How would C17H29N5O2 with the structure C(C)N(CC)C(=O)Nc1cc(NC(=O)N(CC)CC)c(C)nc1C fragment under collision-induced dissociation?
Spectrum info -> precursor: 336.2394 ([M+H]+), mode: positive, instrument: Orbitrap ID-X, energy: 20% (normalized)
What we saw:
peak_list = [(74.0962, 181, "C4H12N+"), (190.0610, 422, "C9H8N3O2+"), (263.1498, 1000, "C13H19N4O2+"), (336.2391, 268, "C17H30N5O2+")]
